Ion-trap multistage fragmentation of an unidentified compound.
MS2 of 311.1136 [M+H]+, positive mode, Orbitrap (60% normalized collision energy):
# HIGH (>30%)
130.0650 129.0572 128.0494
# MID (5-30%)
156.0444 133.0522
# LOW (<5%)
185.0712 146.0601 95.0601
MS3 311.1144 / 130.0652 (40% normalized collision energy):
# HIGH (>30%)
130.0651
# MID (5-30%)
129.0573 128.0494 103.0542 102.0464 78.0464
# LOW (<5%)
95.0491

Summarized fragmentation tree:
C16H15N4O3+, minus C7H7N3O3 gives C9H8N+
Elemental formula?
C16H14N4O3
Give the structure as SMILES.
O=C1NC(=O)N2CCN(C(=O)c3ccnc4ccccc34)CC12
